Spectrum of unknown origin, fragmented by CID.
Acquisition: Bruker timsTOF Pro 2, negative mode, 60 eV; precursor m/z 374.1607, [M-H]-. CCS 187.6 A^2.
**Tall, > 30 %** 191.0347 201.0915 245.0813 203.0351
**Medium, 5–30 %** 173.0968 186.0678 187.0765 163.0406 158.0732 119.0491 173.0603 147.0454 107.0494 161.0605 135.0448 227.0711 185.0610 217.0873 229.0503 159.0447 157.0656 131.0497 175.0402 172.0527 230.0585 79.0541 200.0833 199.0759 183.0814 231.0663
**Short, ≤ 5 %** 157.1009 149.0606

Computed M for [M-H]-: 374.1607 + 1.0073 = 375.1680
Note: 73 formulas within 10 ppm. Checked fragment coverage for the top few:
C18H27F2NO3S 0.0 ppm, 96%
C20H25NO6 -0.6 ppm, 100%
C13H22FN7O5 +3.5 ppm, 96%
C21H21N5O2 -4.1 ppm, 94%
Top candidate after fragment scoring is C20H25NO6 at -0.6 ppm with RDBE 9.
Fragment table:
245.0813 C14H13O4-, loss of C6H11NO2
201.0915 C13H13O2-, loss of C7H11NO4
191.0347 C10H7O4-, loss of C10H17NO2
187.0765 C12H11O2-, loss of C8H13NO4
186.0678 C12H10O2-, loss of C8H14NO4
173.0968 C12H13O-, loss of C8H11NO5
163.0406 C9H7O3-, loss of C11H17NO3
158.0732 C11H10O-, loss of C9H14NO5
119.0491 C8H7O-, loss of C12H17NO5
Fragment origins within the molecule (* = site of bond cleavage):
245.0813 *C(C)=CCc1c(O)c2c(c(C)c1OC)COC2=O
191.0347 *c1c(O)c2c(c(C)c1OC)COC2=O
163.0406 *c1c(*)c(O)c2c(c1C)COC2=O
Assigned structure COc1c(C)c2c(c(O)c1CC=C(C)CCC(=O)N1CC(O)C1)C(=O)OC2; molecular formula C20H25NO6.
Remember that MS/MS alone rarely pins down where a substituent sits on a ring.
